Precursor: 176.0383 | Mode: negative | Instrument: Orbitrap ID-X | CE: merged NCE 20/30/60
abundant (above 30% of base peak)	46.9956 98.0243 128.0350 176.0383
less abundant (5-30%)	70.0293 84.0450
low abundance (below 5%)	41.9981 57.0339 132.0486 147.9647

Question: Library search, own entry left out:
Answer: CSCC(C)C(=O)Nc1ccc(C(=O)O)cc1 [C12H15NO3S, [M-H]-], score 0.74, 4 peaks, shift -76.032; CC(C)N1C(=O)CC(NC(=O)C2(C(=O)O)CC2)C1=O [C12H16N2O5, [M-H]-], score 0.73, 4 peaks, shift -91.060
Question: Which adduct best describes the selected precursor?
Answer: [M-H]-
Question: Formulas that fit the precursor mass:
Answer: C6H11NO3S (-2.2 ppm), C7H4FN5 (+2.8 ppm), C4H5F2N5O (-3.6 ppm)
Question: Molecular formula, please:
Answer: C6H11NO3S
Question: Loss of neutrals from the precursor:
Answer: CH4S (methanethiol) to 128.0350
Question: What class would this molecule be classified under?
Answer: Carboxylic acids and derivatives
Question: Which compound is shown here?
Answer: N-formyl-L-methionine
Question: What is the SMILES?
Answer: CSCCC(NC=O)C(=O)O
Question: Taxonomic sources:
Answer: Phaseolus vulgaris, Caenorhabditis elegans
